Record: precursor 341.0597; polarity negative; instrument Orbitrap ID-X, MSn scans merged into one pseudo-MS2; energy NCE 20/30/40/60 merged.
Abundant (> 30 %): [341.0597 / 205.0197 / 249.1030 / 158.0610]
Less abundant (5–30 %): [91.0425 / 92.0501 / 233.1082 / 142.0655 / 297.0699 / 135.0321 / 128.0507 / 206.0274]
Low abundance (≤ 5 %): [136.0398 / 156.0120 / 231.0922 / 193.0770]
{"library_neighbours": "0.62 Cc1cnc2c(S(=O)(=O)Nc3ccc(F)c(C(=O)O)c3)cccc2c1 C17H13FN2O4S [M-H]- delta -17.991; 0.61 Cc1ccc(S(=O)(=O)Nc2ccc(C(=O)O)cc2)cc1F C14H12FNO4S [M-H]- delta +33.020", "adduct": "[M-H]-", "candidate_formulas": "C8H18Cl2F2N4O4 (-1.0 ppm), C17H14N2O4S (-1.3 ppm), C16H17F2O2PS (+4.3 ppm); 58 CHNOPSFCl formulas within 5 ppm", "formula": "C17H14N2O4S", "precursor_ion": "C17H13N2O4S-", "fragments": "297.0699 C16H13N2O2S-, 205.0197 C10H7NO2S-, 142.0655 C10H8N-, 92.0501 C6H6N-, 91.0425 C6H5N-", "smiles": "Cc1cc(S(=O)(=O)Nc2cccc(C(=O)O)c2)c2ncccc2c1"}
